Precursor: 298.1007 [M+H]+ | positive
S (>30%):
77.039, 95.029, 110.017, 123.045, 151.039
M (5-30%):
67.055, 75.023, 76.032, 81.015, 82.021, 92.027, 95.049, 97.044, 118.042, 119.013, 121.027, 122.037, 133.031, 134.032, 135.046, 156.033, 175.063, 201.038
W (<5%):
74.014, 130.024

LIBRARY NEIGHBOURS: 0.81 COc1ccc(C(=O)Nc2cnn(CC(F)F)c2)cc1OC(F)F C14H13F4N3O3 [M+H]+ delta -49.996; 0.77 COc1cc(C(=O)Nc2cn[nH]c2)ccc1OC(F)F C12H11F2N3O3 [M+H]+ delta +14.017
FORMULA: C13H13F2N3O3
FRAGMENTS: 201.038 C9H7F2O3+, 151.039 C8H7O3+, 123.045 C7H7O2+, 119.013 C7H3O2+, 95.049 C6H7O+, 77.039 C6H5+, 75.023 C6H3+
SMILES: COc1ccc(C(=O)Nc2cnn(C)c2)cc1OC(F)F
INSTRUMENT: Bruker timsTOF Pro 2
COLLISION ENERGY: 60 eV
CCS: 173.5
